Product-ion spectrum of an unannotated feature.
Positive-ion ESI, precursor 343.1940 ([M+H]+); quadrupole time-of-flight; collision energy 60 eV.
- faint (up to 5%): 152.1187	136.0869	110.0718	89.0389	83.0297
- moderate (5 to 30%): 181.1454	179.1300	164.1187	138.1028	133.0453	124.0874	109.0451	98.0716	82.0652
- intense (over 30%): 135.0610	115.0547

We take [M+H]+, so the intact neutral weighs 343.1940 - 1.0073 = 342.1867 Da.
formula_candidates=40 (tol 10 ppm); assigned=C19H23FN4O; error=+3.3 ppm; rdbe=10
Assign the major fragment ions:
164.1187 C9H14N3+, loss of C10H10FNO
138.1028 C7H12N3+, loss of C12H12FNO
135.0610 C9H8F+, loss of C10H16N4O
133.0453 C9H6F+, loss of C10H18N4O
124.0874 C6H10N3+, loss of C13H14FNO
115.0547 C9H7+, loss of C10H17FN4O
109.0451 C7H6F+, loss of C12H18N4O; fluorobenzyl
In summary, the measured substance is CCc1nc(C2CCN(C(=O)C3CCc4cc(F)ccc43)CC2)n[nH]1, of composition C19H23FN4O.
